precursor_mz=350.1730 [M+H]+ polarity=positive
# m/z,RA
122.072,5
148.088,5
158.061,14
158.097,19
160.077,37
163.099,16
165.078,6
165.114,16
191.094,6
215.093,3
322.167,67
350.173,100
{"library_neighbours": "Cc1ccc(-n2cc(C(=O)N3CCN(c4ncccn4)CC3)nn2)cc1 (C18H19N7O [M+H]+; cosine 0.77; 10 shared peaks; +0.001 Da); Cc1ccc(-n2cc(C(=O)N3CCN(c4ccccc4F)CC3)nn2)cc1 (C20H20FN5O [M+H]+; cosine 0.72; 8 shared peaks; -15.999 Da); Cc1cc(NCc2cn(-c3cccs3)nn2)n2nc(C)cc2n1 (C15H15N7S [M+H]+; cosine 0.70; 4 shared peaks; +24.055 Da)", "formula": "C18H19N7O", "fragments": "215.093 C11H11N4O+, 191.094 C9H11N4O+, 165.114 C8H13N4+, 165.078 C7H9N4O+, 163.099 C8H11N4+, 148.088 C8H10N3+, 122.072 C6H8N3+", "groups": "amide, benzene ring, piperazine", "name": "3-{4-[1-(4-methylphenyl)-1H-1,2,3-triazole-4-carbonyl]piperazin-1-yl}pyridazine", "smiles": "Cc1ccc(-n2cc(C(=O)N3CCN(c4cccnn4)CC3)nn2)cc1", "instrument": "Bruker timsTOF Pro 2", "collision_energy": "20 eV", "ccs": "185.4"}
